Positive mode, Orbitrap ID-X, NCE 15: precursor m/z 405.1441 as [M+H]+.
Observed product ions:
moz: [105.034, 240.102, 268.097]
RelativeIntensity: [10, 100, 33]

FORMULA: C23H20N2O5
PRECURSOR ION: C23H21N2O5+
NAME: bentiromide
SMILES: O=C(O)c1ccc(NC(=O)C(Cc2ccc(O)cc2)NC(=O)c2ccccc2)cc1
